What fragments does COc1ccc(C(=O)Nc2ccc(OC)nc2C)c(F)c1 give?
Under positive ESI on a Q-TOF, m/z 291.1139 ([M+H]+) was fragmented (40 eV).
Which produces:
{"ions": [[95.030,2],[110.017,2],[122.061,2],[123.056,6],[138.079,3],[152.051,2],[153.035,100],[165.066,2],[259.088,6],[291.115,2]]}
